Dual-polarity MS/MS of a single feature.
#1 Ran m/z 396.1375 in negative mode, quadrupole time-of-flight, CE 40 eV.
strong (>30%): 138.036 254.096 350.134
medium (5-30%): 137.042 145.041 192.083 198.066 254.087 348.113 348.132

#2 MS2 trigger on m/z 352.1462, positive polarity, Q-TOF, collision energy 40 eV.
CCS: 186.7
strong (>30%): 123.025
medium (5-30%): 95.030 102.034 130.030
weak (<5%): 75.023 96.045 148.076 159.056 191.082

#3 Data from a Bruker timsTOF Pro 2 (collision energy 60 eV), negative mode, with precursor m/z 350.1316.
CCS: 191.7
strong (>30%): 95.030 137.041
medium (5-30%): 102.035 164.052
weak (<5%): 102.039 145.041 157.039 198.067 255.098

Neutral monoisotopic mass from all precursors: 351.1393 from 396.1375 as [M+HCOO]-; 351.1389 from 352.1462 as [M+H]+; 351.1389 from 350.1316 as [M-H]-.
formula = C20H18FN3O2
fragments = from the [M+HCOO]- precursor, 350.134 C20H17FN3O2-; 198.066 C11H8N3O-; 192.083 C11H11FNO-; 138.036 C7H5FNO-; 137.042 C8H6FO-
smiles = N#Cc1cccc(C(=O)N2CCC(NC(=O)c3ccc(F)cc3)CC2)c1
